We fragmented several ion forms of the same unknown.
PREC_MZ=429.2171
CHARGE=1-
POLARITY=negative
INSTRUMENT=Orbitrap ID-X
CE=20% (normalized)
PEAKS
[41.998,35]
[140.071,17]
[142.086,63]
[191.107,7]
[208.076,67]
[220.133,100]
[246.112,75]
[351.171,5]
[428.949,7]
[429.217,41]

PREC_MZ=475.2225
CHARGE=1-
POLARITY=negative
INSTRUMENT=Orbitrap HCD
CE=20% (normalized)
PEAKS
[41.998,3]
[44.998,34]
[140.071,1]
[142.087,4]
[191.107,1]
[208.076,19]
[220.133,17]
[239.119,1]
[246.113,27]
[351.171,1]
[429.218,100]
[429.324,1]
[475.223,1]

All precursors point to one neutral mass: 430.2244 from 429.2171 as [M-H]-; 430.2243 from 475.2225 as [M+HCOO]-.
- Proposed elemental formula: C27H30N2O3
- Main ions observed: from the [M+HCOO]- precursor, 429.218 C27H29N2O3-, 246.113 C14H16NO3-, 220.133 C13H18NO2-, 208.076 C14H10NO-, 142.087 C7H12NO2-
- Canonical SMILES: O=C(NCC(O)(c1ccccc1)C1CCOCC1)NC(c1ccccc1)c1ccccc1
